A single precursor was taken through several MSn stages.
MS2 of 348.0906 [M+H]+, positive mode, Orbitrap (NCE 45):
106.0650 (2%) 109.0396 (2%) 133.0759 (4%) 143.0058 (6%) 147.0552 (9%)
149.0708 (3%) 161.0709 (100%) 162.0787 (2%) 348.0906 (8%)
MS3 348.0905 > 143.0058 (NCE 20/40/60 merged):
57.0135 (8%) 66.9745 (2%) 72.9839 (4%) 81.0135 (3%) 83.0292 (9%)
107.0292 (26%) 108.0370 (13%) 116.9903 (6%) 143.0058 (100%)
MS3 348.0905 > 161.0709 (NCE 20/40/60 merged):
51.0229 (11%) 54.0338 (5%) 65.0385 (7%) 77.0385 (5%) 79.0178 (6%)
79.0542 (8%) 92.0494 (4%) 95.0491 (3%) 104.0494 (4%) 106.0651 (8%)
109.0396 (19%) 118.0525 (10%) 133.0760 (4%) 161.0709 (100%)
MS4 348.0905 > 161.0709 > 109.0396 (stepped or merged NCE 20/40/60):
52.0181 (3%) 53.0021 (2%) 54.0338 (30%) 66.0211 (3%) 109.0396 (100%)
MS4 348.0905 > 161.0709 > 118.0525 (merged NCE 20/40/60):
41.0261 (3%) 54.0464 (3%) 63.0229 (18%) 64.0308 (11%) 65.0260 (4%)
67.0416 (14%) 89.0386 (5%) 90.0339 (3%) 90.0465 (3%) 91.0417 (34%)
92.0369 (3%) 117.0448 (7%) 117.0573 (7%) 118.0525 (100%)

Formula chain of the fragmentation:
C17H16ClFN3O2+ -(C10H11N3O2)-> C7H5ClF+
C17H16ClFN3O2+ -(C8H7ClFNO)-> C9H9N2O+ -(C4H4)-> C5H5N2O+
C17H16ClFN3O2+ -(C8H7ClFNO)-> C9H9N2O+ -(C2H3O)-> C7H6N2+
Formula	C17H15ClFN3O2
Smiles	Cn1nccc1-c1ccc(CNC(=O)Cc2c(F)cccc2Cl)o1
